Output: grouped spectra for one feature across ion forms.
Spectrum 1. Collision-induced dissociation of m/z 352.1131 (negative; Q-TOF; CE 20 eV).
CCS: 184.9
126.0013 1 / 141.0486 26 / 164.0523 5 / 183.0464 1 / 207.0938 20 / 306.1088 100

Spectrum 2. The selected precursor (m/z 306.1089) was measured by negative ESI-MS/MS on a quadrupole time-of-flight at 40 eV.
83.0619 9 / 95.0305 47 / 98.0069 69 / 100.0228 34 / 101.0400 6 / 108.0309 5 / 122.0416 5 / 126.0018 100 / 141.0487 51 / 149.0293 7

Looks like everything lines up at 307.1149 from 352.1131 as [M+HCOO]-, 307.1162 from 306.1089 as [M-H]- neutral.
Q: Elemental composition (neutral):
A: C15H18FN3OS
Q: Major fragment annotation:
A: from the [M-H]- precursor, 141.0487 C6H9N2S-; 100.0228 C4H6NS-; 98.0069 C4H4NS-; 95.0305 C6H4F-; 83.0619 C4H7N2-
Q: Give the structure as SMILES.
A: Cc1ncc(C(C)NC(=O)NC(C)c2ccc(F)cc2)s1
